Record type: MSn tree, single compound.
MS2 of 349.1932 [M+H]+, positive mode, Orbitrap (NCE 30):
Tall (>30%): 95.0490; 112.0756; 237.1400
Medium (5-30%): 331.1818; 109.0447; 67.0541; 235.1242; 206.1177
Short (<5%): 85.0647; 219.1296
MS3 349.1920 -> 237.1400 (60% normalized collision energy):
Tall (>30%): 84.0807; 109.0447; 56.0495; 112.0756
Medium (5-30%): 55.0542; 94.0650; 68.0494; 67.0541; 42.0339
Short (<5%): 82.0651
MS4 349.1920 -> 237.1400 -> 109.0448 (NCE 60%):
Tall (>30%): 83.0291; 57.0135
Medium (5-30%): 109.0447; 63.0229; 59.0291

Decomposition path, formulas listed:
C19H26FN2O3+ -(C6H8O2)-> C13H18FN2O+ -(C6H12N2O)-> C7H6F+
{"formula": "C19H25FN2O3", "smiles": "O=C(NCc1ccc(F)cc1)C1CCN(C(=O)C2(O)CCCC2)CC1"}
